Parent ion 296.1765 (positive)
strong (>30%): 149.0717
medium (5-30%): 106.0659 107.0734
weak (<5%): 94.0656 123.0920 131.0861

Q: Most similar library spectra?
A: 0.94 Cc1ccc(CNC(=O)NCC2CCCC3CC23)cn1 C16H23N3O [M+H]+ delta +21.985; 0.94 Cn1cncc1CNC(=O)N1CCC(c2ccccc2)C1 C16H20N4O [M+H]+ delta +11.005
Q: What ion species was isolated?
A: [M+H]+
Q: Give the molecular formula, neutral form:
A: C18H21N3O
Q: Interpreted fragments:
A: 149.0717 C8H9N2O+, 123.0920 C7H11N2+, 107.0734 C7H9N+, 106.0659 C7H8N+
Q: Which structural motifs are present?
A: urea; benzene ring; pyridine
Q: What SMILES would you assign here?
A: Cc1ccc(CNC(=O)NC2(C)Cc3ccccc3C2)cn1
Q: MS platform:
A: Bruker timsTOF Pro 2
Q: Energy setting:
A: 40 eV
Q: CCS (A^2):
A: 173.3
